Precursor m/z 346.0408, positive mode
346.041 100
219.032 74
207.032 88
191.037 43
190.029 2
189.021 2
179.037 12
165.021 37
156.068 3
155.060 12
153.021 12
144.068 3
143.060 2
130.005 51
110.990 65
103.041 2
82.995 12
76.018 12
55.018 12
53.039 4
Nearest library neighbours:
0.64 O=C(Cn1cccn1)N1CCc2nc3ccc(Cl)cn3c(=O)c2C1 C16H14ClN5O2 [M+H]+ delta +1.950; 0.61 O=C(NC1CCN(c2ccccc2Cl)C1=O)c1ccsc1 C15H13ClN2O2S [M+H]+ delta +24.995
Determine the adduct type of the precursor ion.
[M+H]+
Possible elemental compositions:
C16H12ClN3O2S (-1.0 ppm), C9H11F4N5OS2 (-1.7 ppm), C10H7F3N7O2P (-4.6 ppm), C9H8F5N5O2S (+4.7 ppm); 56 CHNOPSFCl formulas within 5 ppm
What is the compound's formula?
C16H12ClN3O2S
Which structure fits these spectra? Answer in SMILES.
O=C(c1ccsc1)N1CCc2nc3ccc(Cl)cn3c(=O)c2C1
Instrument:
Orbitrap ID-X, MSn scans merged into one pseudo-MS2
Which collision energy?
merged NCE 20/30/40/60
